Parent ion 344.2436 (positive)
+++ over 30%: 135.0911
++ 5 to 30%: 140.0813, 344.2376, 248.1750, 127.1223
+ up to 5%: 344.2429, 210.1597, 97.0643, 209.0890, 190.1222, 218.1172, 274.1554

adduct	[M+H]+
neutral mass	343.2372
candidate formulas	C14H29F4N5 (+1.2 ppm), C19H29N5O (-2.6 ppm), C11H31ClFN9 (-3.4 ppm); 5 CHNOPSFCl formulas within 5 ppm
formula	C19H29N5O
smiles	CCC(CC)n1nc(C)cc1C(=O)N(C)C1CCCc2c1cnn2C
instrument	Orbitrap ID-X
collision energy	NCE 20%
